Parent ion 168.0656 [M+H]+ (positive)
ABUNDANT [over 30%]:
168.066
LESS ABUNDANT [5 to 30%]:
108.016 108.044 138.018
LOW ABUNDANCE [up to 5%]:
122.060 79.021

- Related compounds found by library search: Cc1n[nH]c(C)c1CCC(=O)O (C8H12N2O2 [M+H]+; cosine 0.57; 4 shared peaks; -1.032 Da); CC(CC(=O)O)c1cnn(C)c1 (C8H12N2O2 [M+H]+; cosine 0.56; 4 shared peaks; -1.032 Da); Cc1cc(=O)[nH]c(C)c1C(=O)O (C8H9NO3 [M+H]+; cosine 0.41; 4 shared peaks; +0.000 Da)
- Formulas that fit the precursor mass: C8H9NO3 (+0.5 ppm), C6H11F2NS (+1.8 ppm)
- Which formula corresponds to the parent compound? C8H9NO3
- Give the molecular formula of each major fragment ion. 122.060 C7H8NO+; 108.044 C6H6NO+
- Write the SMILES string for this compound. O=C(O)CCc1ccc(=O)[nH]c1
- Instrument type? Orbitrap ID-X
- Collision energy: NCE 20
